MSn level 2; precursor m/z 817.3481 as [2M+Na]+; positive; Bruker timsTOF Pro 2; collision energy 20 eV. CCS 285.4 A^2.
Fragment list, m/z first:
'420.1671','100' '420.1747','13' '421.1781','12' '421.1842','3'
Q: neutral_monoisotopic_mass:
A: 397.1802
Q: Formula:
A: C22H24FN3O3
Q: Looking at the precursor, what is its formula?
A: C44H48F2N6NaO6+
